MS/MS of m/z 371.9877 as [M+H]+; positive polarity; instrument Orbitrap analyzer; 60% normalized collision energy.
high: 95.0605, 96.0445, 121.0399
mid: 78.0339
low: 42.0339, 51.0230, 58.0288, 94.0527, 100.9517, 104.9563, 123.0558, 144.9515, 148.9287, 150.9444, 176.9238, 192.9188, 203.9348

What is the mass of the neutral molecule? 370.9801
Which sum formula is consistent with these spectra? C13H10ClN3O4S2
Q: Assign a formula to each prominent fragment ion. 176.9238 C5H2ClOS2+, 121.0399 C6H5N2O+, 95.0605 C5H7N2+, 78.0339 C5H4N+, 42.0339 C2H4N+
Which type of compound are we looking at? Organic acids and derivatives > Carboxylic acids and derivatives > Amino acids, peptides, and analogues
What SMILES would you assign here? CN1C(C(=O)Nc2ccccn2)=C(O)c2sc(Cl)cc2S1(=O)=O
Compound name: Lornoxicam
